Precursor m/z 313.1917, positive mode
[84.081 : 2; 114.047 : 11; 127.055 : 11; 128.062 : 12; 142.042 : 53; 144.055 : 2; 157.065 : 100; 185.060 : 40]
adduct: [M+H]+
neutral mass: 312.1838
candidate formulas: C13H30Cl2N4 (-1.1 ppm), C19H24N2O2 (+2.1 ppm), C17H29O3P (-3.2 ppm), C14H24F4N2O (+6.2 ppm); 26 CHNOPSFCl formulas within 10 ppm
formula: C19H24N2O2
fragments: 185.060 C12H9O2+, 157.065 C11H9O+, 142.042 C10H6O+, 128.062 C10H8+, 127.055 C10H7+, 114.047 C9H6+
rdbe: 9
smiles: c12ccc(OC)cc1ccc(C(=O)NCCCN1CCCC1)c2
name: 6-methoxy-N-[3-(pyrrolidin-1-yl)propyl]naphthalene-2-carboxamide
instrument: Bruker timsTOF Pro 2
collision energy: 60 eV
ccs: 180.9
